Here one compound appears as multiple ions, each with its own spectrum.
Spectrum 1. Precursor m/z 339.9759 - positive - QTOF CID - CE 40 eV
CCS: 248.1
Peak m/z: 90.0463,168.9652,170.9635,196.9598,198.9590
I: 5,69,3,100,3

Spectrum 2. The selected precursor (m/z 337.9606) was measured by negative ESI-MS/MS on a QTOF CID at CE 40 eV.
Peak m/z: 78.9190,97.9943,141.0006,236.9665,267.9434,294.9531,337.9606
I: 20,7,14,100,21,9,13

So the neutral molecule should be 338.9686 from 339.9759 as [M+H]+; 338.9679 from 337.9606 as [M-H]-.
1. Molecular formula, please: C12H10BrN3O2S
2. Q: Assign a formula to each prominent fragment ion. from the [M-H]- precursor, 294.9531 C11H8BrN2OS-; 97.9943 C3H2N2S-; 78.9190 Br-
3. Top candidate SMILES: Cc1cc(Br)cc(C(=O)Nc2ncc(C(N)=O)s2)c1
